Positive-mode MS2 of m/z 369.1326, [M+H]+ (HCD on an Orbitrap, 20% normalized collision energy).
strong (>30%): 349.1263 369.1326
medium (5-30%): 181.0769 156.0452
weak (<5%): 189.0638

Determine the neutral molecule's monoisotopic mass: 368.1260. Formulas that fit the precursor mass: C17H16F4N4O (-1.9 ppm), C11H22Cl2N8O2 (+2.8 ppm), C14H25FN2O4S2 (+3.7 ppm); 56 CHNOPSFCl formulas within 5 ppm. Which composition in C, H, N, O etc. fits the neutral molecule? C17H16F4N4O. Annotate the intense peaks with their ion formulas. 349.1263 C17H16F3N4O+, 181.0769 C9H10FN2O+. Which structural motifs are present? amide, pyridine, piperazine, trifluoromethyl, aryl fluoride. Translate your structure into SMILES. Cc1cnc(C(=O)N2CCN(c3ccc(C(F)(F)F)cn3)CC2)c(F)c1.
